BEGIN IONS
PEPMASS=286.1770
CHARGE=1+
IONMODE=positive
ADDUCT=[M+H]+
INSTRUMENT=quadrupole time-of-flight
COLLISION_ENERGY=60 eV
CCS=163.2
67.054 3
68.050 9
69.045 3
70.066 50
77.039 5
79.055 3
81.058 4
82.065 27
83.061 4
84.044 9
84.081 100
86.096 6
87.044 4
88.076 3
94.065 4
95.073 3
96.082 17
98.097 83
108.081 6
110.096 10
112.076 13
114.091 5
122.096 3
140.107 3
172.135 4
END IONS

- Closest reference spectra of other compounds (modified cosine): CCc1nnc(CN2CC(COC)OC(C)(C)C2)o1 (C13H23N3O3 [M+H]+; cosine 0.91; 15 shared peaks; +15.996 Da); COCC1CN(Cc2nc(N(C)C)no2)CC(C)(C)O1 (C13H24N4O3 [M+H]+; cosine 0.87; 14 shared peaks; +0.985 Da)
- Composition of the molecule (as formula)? C13H23N3O4
- Which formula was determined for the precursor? C13H24N3O4+
- Please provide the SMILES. COCc1nc(CN2CC(COC)OC(C)(C)C2)no1
